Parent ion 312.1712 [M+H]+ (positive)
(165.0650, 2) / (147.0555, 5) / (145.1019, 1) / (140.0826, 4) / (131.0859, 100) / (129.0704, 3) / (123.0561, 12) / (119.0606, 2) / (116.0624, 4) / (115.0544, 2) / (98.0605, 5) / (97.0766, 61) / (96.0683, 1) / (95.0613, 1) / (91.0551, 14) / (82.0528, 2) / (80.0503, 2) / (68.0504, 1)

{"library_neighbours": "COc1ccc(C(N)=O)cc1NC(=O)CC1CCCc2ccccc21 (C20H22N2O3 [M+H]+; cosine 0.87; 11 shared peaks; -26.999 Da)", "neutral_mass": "311.1634", "formula": "C18H21N3O2", "precursor_ion": "C18H22N3O2+", "groups": "amide, benzene ring", "smiles": "Cn1cc(NC(=O)CC2CCCc3ccccc32)cc1C(N)=O", "instrument": "Bruker timsTOF Pro 2", "collision_energy": "40 eV", "ccs": "175.7"}
